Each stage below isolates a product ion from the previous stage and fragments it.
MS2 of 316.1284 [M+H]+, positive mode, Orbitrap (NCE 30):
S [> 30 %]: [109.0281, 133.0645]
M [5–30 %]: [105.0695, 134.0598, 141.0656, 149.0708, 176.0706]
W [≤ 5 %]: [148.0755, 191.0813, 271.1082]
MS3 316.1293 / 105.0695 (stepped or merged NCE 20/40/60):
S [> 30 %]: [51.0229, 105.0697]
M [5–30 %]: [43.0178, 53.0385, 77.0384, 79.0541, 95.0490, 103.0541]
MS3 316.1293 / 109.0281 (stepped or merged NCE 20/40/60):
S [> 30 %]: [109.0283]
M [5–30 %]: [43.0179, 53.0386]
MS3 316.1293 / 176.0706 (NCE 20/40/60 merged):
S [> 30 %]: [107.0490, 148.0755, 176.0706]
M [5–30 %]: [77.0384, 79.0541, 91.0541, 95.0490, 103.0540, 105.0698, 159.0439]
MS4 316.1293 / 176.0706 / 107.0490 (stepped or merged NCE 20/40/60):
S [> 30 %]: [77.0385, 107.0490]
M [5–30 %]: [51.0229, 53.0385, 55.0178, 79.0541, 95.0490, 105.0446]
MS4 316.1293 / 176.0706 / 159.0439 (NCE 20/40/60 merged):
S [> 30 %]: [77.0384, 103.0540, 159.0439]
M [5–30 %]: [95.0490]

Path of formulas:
C16H18N3O4+, minus C10H13N3O2 gives C6H5O2+
C16H18N3O4+, minus C6H8N2O2 gives C10H10NO2+, minus C3H3NO gives C7H7O+
C16H18N3O4+, minus C6H8N2O2 gives C10H10NO2+, minus H3N gives C10H7O2+
Q: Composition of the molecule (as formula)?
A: C16H17N3O4
Q: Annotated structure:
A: CC(=NNC(=O)c1ccoc1C)c1ccccc1OCC(N)=O
